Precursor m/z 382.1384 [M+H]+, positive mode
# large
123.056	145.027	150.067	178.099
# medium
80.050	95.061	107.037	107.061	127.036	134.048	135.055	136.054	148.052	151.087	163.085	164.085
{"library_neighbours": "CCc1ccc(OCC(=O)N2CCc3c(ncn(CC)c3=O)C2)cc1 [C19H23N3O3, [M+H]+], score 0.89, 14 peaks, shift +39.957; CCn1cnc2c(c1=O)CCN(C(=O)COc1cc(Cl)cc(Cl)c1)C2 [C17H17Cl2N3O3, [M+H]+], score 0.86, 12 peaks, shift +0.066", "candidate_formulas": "C18H18F3N3O3 (+2.9 ppm), C13H19N9O3S (-5.3 ppm), C26H20ClN (+7.1 ppm); 115 CHNOPSFCl formulas within 10 ppm", "formula": "C18H18F3N3O3", "fragments": "145.027 C7H4F3+, 135.055 C7H7N2O+, 134.048 C7H6N2O+, 107.061 C6H7N2+, 107.037 C6H5NO+", "smiles": "CCn1cnc2c(c1=O)CCN(C(=O)COc1cccc(C(F)(F)F)c1)C2", "instrument": "Bruker timsTOF Pro 2", "collision_energy": "60 eV", "ccs": "175.4"}
